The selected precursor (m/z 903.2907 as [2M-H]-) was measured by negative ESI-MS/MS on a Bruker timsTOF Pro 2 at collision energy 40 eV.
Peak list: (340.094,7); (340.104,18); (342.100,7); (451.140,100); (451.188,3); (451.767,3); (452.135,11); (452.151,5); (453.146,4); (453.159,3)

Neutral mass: 452.1494
What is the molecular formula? C20H26Cl2N6O2
